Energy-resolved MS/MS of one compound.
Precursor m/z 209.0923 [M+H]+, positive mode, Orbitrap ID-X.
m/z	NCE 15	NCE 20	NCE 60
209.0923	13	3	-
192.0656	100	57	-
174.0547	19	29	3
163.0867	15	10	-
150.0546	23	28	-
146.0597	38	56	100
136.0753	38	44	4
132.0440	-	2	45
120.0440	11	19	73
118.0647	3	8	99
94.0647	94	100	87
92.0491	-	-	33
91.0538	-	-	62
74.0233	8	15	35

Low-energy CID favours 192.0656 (C10H10NO3+), whereas high-energy CID favours 146.0597 (C9H8NO+).
1. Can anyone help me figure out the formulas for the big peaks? 192.0656 C10H10NO3+, 174.0547 C10H8NO2+, 163.0867 C9H11N2O+, 146.0597 C9H8NO+, 136.0753 C8H10NO+, 132.0440 C8H6NO+, 120.0440 C7H6NO+, 118.0647 C8H8N+
2. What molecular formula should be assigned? C10H12N2O3
3. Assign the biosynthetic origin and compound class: Amino acids and Peptides; Small peptides
4. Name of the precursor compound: kynurenine
5. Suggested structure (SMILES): c1(C(=O)CC(N)C(=O)O)ccccc1N
